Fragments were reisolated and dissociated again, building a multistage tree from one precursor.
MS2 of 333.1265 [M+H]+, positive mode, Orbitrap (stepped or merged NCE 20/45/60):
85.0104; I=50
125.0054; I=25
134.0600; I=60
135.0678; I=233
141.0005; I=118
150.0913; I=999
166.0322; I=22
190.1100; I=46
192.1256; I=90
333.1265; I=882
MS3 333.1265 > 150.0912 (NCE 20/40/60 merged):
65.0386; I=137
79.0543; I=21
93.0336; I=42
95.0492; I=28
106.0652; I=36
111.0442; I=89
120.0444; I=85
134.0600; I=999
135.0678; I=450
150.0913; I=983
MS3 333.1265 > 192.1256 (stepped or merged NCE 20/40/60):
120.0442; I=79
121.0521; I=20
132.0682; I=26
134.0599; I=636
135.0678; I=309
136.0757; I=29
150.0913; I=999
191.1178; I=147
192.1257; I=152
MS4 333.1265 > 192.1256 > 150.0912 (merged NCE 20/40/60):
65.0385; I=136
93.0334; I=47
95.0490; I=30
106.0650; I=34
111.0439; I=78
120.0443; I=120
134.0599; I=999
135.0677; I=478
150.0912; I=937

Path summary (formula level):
C17H21N2O3S+ -(C8H9NO2S)-> C9H12NO+
C17H21N2O3S+ -(C6H5O2S)-> C11H16N2O+ -(C2H4N)-> C9H12NO+
Determine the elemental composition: C17H20N2O3S
Give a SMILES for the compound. COc1ccccc1N1CCN(Cc2ccsc2C(=O)O)CC1
